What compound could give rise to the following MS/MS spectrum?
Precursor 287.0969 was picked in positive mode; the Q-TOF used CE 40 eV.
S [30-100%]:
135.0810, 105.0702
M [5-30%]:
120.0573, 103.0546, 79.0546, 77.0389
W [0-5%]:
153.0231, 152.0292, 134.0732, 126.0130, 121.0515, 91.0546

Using [M+H]+, the arithmetic 287.0969 - 1.0073 gives 286.0896 Da for M.
38 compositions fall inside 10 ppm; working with C14H14N4OS (+2.8 ppm; RDBE 10).
Fragment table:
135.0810 C9H11O+, loss of C5H4N4S
105.0702 C8H9+, loss of C6H6N4OS
103.0546 C8H7+, loss of C6H8N4OS
79.0546 C6H7+, loss of C8H8N4OS
77.0389 C6H5+, loss of C8H10N4OS; phenyl
The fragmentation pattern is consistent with COc1ccc(CCSc2nc3ncccn3n2)cc1, formula C14H14N4OS.
